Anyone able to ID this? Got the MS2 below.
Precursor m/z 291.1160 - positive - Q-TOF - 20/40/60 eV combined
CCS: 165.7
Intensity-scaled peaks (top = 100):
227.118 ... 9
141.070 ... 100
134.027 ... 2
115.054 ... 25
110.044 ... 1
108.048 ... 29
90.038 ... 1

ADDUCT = [M+H]+
FRAGMENTS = 227.118 C14H15N2O+; 141.070 C11H9+; 108.048 C3H10NOS+
FORMULA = C15H18N2O2S
SMILES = CS(=O)CCNC(=O)NCc1ccc2ccccc2c1
NAME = 3-(2-methanesulfinylethyl)-1-[(naphthalen-2-yl)methyl]urea
